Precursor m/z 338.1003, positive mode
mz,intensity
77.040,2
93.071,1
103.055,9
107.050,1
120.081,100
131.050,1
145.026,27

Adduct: [M+H]+
Candidate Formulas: C13H20ClNO7 (+0.6 ppm), C8H16F4N5O3P (+1.0 ppm), C17H14F3NO3 (+1.3 ppm), C9H21FNO9P (-2.3 ppm), C11H16FN3O8 (+2.6 ppm); 82 CHNOPSFCl formulas within 10 ppm
Formula: C17H14F3NO3
Diagnostic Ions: 120.081 = phenylalanine immonium
Rdbe: 10
Groups: carboxylic acid, amide, benzene ring, aryl fluoride
Smiles: O=C(Cc1cc(F)c(F)cc1F)NC(Cc1ccccc1)C(=O)O
Instrument: Bruker timsTOF Pro 2
Collision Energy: 40 eV
Ccs: 167.0
